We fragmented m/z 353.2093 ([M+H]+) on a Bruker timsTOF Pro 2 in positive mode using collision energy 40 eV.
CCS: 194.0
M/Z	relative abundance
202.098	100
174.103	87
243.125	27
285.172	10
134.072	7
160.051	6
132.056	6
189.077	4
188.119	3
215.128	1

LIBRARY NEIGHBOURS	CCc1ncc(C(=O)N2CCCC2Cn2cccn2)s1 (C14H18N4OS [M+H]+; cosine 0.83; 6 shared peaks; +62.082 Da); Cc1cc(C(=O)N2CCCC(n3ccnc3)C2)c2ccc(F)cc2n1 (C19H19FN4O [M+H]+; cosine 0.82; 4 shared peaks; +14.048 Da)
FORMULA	C19H24N6O
FRAGMENTS	243.125 C13H15N4O+; 202.098 C11H12N3O+; 174.103 C10H12N3+
SMILES	n1(C(C)C)ncc2c(C(=O)N3CCCC(n4ccnc4)C3)cc(C)nc21
